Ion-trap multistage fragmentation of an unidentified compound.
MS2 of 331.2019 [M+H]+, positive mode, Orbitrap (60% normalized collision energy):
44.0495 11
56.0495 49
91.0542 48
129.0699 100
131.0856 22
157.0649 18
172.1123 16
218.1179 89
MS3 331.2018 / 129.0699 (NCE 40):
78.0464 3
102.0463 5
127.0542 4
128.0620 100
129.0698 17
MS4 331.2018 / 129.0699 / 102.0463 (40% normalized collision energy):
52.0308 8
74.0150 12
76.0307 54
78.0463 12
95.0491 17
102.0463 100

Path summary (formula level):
C19H27N2O3+, minus C9H18N2O3 gives C10H9+, minus C2H3 gives C8H6+
1. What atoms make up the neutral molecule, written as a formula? C19H26N2O3
2. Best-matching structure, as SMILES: CC(C(=O)NC1CCCC1)N1CC(C(=O)O)C(c2ccccc2)C1
